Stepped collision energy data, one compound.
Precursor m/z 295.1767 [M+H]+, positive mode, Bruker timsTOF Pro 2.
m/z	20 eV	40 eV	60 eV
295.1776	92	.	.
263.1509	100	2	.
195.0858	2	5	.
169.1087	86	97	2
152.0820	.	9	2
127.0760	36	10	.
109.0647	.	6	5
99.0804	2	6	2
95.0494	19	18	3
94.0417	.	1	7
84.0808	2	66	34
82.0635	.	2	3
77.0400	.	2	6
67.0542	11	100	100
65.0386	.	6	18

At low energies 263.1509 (C13H19N4O2+) dominates the spectrum; 67.0542 (C5H7+) does so at high energies.
- Product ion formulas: 263.1509 C13H19N4O2+; 169.1087 C7H13N4O+; 127.0760 C7H11O2+; 95.0494 C6H7O+; 84.0808 C5H10N+; 67.0542 C5H7+; 65.0386 C5H5+
- What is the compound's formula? C14H22N4O3
- SMILES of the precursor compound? COC1CCC(C(=O)N2CCC(n3cn[nH]c3=O)CC2)C1
